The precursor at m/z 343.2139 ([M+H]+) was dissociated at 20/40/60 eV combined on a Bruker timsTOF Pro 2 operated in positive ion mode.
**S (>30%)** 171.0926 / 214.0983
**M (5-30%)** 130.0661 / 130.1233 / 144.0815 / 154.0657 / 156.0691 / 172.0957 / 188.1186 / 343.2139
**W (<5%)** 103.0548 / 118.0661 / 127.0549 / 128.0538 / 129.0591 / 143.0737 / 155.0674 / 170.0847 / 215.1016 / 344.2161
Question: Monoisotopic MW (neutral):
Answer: 342.2056
Question: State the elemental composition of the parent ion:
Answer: C19H27N4O2+
Question: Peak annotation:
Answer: 214.0983 C12H12N3O+; 188.1186 C11H14N3+; 171.0926 C11H11N2+; 156.0691 C10H8N2+; 130.1233 C7H16NO+
Question: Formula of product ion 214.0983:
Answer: C12H12N3O+
Question: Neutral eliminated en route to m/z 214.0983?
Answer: C7H15NO
Question: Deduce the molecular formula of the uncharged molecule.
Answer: C19H26N4O2
Question: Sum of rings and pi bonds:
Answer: 9
Question: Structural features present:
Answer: urea, benzene ring, pyrazole
Question: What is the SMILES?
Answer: Cc1ccn(-c2ccccc2CNC(=O)NCCC2CCCCO2)n1
